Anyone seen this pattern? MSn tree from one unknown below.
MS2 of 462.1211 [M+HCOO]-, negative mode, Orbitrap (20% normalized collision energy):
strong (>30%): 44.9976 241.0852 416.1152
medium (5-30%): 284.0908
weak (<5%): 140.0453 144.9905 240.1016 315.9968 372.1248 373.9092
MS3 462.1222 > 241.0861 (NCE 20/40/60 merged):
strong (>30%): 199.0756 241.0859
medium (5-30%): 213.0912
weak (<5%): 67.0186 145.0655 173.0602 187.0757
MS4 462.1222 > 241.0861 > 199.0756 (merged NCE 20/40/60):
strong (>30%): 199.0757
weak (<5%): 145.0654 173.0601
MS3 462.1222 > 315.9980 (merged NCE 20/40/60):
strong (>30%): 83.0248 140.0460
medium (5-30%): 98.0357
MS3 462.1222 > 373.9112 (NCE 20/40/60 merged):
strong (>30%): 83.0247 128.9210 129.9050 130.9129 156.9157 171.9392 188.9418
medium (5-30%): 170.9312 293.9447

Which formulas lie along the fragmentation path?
C22H24NO8S- -(C7H11NO5S)-> C15H13O3- -(C2H2O)-> C13H11O2-
Question: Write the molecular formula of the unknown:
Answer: C21H23NO6S
Question: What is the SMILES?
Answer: C(C(=O)NC1(C)CCS(=O)(=O)C1)c1c(C)c2c(cc(C)c3c(C)coc32)oc1=O
Question: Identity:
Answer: N-(3-methyl-1,1-dioxidotetrahydro-3-thienyl)-2-(3,4,9-trimethyl-7-oxo-7H-furo[2,3-f]chromen-8-yl)acetamide
